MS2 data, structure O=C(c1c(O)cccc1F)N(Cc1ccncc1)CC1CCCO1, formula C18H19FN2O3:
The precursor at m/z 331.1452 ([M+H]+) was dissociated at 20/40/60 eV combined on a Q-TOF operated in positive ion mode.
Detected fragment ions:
<peaks>
80.050, Intensität 21
107.061, Intensität 10
108.068, Intensität 40
114.092, Intensität 3
121.077, Intensität 5
192.126, Intensität 11
193.134, Intensität 91
331.146, Intensität 100
</peaks>
